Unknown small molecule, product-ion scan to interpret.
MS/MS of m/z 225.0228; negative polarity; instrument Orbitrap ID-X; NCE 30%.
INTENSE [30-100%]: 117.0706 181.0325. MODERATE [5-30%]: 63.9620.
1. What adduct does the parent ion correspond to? [M-H]-
2. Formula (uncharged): C10H10O4S
3. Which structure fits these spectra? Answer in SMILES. O=C(O)C1CCS(=O)(=O)c2ccccc21
